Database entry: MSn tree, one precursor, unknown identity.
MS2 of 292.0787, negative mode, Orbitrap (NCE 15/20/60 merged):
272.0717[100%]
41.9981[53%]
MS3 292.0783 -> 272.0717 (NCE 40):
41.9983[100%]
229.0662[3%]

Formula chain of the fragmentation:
C15H12F2NO3- -(FH)-> C15H11FNO3-
- Ionized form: [M-H]-
- Chemical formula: C15H13F2NO3
- Structure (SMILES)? CCc1cc(O)c(Oc2ccc(C(N)=O)cc2F)cc1F
